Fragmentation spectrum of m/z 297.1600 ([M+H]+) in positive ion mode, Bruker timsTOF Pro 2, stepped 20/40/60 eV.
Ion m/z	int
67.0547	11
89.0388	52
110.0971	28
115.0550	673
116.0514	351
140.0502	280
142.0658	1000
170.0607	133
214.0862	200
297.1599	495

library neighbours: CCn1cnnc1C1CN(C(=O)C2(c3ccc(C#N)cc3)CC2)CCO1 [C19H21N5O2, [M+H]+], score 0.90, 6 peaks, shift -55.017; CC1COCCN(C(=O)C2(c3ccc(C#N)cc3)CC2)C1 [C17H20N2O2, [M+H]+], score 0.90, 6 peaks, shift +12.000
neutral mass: 296.1525
formula: C18H20N2O2
fragments: 214.0862 C13H12NO2+; 142.0658 C10H8N+; 140.0502 C10H6N+; 116.0514 C8H6N+; 115.0550 C9H7+
smiles: C1CC1(C(=O)N1CCOC(C2CC2)C1)c1ccc(C#N)cc1
